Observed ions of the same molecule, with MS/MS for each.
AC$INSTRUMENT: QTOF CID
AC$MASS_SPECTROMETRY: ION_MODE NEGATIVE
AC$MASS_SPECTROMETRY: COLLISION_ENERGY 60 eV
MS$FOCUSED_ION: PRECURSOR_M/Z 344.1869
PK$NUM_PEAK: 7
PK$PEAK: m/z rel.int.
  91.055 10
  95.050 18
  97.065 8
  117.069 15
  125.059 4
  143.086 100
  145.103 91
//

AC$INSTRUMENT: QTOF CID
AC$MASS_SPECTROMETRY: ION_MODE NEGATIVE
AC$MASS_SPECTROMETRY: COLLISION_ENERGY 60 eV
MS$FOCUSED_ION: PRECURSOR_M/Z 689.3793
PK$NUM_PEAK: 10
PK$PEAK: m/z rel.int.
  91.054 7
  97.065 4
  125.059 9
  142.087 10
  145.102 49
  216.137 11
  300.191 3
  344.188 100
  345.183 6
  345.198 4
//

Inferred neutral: 345.1942 from 344.1869 as [M-H]-, 345.1933 from 689.3793 as [2M-H]-
Composition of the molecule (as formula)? C20H27NO4. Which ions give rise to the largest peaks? from the [M-H]- precursor, 145.103 C11H13-; 143.086 C11H11-; 117.069 C9H9-; 95.050 C6H7O-; 91.055 C7H7-. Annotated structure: c1cccc(CC2CCN(C(=O)CC3CCCCO3)CC2)c1C(=O)O.
